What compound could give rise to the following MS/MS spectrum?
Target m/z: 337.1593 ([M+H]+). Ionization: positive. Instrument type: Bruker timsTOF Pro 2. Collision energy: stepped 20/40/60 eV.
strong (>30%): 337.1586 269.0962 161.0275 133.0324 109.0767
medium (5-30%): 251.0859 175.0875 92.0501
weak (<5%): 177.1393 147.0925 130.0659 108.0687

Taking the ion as [M+H]+, the neutral mass is 337.1593 - 1.0073 = 336.1520 Da.
Elemental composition C17H24N2O3S (+3.7 ppm, RDBE 7), picked from 47 formulas within 10 ppm.
Peak-by-peak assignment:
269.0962 C12H17N2O3S+, loss of C5H8
175.0875 C10H11N2O+, loss of C7H14O2S
161.0275 C6H9O3S+, loss of C11H16N2
133.0324 C5H9O2S+, loss of C12H16N2O
109.0767 C6H9N2+, loss of C11H16O3S
Solution: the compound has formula C17H24N2O3S and SMILES O=C(CC1CCS(=O)(=O)C1)Nc1cccc(NC2CCCC2)c1.
